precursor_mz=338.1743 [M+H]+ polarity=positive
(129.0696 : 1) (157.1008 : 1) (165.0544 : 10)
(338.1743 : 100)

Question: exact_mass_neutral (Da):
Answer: 337.1678
Question: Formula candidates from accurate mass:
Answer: C21H23NO3 (-2.3 ppm), C14H20FN7O2 (+2.3 ppm), C14H28FN3OS2 (+3.7 ppm), C11H24ClF4N5 (+4.1 ppm), C19H22F3NO (+5.0 ppm); 21 CHNOPSFCl formulas within 5 ppm
Question: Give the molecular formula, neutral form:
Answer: C21H23NO3
Question: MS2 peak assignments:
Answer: 165.0544 C9H9O3+
Question: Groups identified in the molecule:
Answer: amide, methoxy, benzene ring
Question: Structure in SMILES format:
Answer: COc1cc(OC)cc(C(=O)N2CC3(CC(c4ccccc4)C3)C2)c1
Question: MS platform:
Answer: Orbitrap ID-X
Question: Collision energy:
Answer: 15% (normalized)
